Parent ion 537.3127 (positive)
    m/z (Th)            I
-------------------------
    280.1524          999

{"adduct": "[2M+Na]+", "neutral_mass": "257.1627", "formula": "C13H23NO4", "fragments": "280.1524 C13H23NNaO4+", "instrument": "Bruker timsTOF Pro 2", "collision_energy": "stepped 20/40/60 eV", "ccs": "223.7"}
